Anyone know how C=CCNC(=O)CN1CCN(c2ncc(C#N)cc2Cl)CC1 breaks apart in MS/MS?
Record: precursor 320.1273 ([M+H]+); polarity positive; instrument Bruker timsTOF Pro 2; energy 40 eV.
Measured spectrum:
- +++ > 30 %: 180.033 [C8H7ClN3+] / 206.049 [C10H9ClN3+] / 235.075 [C11H12ClN4+]
- ++ 5–30 %: 82.065 [C5H8N+] / 98.085 [C5H10N2+] / 153.022 [C7H6ClN2+] / 164.002 [C7H3ClN3+] / 178.018 [C8H5ClN3+] / 192.032 [C9H7ClN3+] / 204.032 [C10H7ClN3+] / 205.028 [C9H6ClN4+] / 220.051
CCS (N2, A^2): 182.0
